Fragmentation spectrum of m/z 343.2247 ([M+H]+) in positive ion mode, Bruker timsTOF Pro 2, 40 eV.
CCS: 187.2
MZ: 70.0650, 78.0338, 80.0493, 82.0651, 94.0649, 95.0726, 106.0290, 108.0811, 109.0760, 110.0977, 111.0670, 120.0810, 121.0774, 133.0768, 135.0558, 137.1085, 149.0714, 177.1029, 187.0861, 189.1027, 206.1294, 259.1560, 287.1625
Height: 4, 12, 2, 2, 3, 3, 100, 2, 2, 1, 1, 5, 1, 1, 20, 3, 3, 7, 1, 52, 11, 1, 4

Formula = C18H26N6O
Rdbe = 9
Groups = amide, secondary amine, pyridine, piperidine
Smiles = CC(C)(C)n1cc(CNC2CCN(C(=O)c3ccncc3)CC2)nn1
